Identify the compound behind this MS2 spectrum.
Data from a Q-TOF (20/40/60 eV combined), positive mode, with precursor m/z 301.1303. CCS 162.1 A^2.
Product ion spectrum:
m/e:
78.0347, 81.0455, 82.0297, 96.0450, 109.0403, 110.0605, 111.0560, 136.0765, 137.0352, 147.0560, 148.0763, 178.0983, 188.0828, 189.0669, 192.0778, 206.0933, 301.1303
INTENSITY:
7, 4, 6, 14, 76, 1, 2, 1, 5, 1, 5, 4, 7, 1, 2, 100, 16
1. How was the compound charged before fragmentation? [M+H]+
2. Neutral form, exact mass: 300.1222
3. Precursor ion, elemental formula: C15H17N4O3+
4. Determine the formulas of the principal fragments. 206.0933 C10H12N3O2+, 188.0828 C10H10N3O+, 109.0403 C5H5N2O+, 96.0450 C5H6NO+, 78.0347 C5H4N+
5. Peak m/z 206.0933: C10H12N3O2+
6. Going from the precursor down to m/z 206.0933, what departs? C5H5NO
7. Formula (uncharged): C15H16N4O3
8. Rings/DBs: 10
9. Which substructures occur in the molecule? amide; methoxy; pyridine; pyrrolidine; pyrimidine
10. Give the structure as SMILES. COc1nccc(C(=O)N2CCC(Oc3ccccn3)C2)n1
11. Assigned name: 2-methoxy-4-[3-(pyridin-2-yloxy)pyrrolidine-1-carbonyl]pyrimidine
